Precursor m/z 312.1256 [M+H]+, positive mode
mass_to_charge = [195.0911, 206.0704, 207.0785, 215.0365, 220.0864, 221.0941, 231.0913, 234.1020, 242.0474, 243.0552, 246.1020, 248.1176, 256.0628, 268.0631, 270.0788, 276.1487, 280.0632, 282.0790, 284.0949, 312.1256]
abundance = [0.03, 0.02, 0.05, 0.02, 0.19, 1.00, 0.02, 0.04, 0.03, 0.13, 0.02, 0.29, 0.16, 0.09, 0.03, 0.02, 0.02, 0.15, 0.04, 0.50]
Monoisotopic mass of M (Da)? 311.1189. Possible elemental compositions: C8H16ClF2N9 (-0.6 ppm), C18H18ClN3 (-1.9 ppm), C19H13N5 (+3.9 ppm), C15H18FNO5 (+4.6 ppm); 16 CHNOPSFCl formulas within 5 ppm. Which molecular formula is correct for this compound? C18H18ClN3. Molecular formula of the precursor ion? C18H19ClN3+. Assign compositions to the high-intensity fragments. 282.0790 C16H13ClN3+, 268.0631 C15H11ClN3+, 256.0628 C14H11ClN3+, 248.1176 C16H14N3+, 243.0552 C13H10ClN3+, 221.0941 C14H11N3+, 220.0864 C14H10N3+, 207.0785 C13H9N3+. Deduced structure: CCC1CCc2nc(N)c(C#N)c(-c3ccccc3Cl)c2C1. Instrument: Orbitrap ID-X. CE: NCE 60%.
